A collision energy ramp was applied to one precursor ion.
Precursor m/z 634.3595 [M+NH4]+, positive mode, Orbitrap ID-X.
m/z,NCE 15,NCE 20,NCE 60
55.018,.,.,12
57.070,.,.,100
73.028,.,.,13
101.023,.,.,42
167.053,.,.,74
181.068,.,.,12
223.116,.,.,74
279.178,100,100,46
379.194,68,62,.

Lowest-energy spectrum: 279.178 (C17H27OS+) on top. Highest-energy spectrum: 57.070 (C4H9+) on top.
{"formula": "C35H52O5S2", "smiles": "CC(C)(Sc1cc(C(C)(C)C)c(O)c(C(C)(C)C)c1)Sc1cc(C(C)(C)C)c(OC(=O)CCC(=O)O)c(C(C)(C)C)c1", "name": "Succinobucol"}
